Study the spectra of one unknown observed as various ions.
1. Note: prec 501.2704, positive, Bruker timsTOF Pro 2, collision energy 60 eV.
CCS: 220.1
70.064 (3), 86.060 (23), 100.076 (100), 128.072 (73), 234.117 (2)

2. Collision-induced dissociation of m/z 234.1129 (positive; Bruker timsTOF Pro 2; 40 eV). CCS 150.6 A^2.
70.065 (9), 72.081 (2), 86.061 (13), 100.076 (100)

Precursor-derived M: 250.1316 from 501.2704 as [2M+H]+; 250.1322 from 234.1129 as [M+H-NH3]+.
Which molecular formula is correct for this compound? C13H18N2O3
Major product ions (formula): from the [2M+H]+ precursor, 128.072 C6H10NO2+, 100.076 C5H10NO+, 86.060 C4H8NO+, 70.064 C4H8N+
Inferred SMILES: NCc1ccc(OCC(=O)N2CCOCC2)cc1
